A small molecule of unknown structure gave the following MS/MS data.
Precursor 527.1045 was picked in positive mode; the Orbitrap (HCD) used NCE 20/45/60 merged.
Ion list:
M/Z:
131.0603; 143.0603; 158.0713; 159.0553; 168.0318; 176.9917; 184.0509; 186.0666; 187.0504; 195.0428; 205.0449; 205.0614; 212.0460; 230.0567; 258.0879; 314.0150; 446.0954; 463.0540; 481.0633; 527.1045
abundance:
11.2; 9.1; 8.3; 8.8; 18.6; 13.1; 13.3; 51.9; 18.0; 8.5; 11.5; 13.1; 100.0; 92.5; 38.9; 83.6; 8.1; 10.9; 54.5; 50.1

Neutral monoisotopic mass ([M+H]+): 527.1045 - 1.0073 = 526.0972 Da
5 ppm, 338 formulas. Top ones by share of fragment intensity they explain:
C19H23ClN8O4S2 0.0 ppm, 100%
C25H15FN8O3S +0.1 ppm, 100%
C18H23N8O5PS2 +0.3 ppm, 100%
C24H17ClF2N6O4 +0.8 ppm, 100%
The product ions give C24H17ClF2N6O4 and C19H23ClN8O4S2 the same support; formula: C24H17ClF2N6O4 (+0.8 ppm, RDBE 18).
Top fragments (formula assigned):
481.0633 C22H12ClF2N6O3+, loss of ethanol (C2H6O)
212.0460 C11H6N3O2+, loss of C13H12ClF2N3O2
186.0666 C10H8N3O+, loss of C14H10ClF2N3O3
184.0509 C10H6N3O+, loss of C14H12ClF2N3O3
159.0553 C9H7N2O+, loss of C15H11ClF2N4O3
158.0713 C9H8N3+, loss of C15H10ClF2N3O4
143.0603 C9H7N2+, loss of C15H11ClF2N4O4
Q: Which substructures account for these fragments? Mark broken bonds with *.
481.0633 *C(=O)c1cnn(-c2ccccc2)c1NC(=O)c1cc2nc(-c3ccco3)cc(C(F)(F)Cl)n2n1
158.0713 *Nc1c(*)cnn1-c1ccccc1
143.0603 *c1cnn(-c2ccccc2)c1*
What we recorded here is Mycro3, with formula C24H17ClF2N6O4 and SMILES CCOC(=O)c1cnn(-c2ccccc2)c1NC(=O)c1cc2nc(-c3ccco3)cc(C(F)(F)Cl)n2n1.
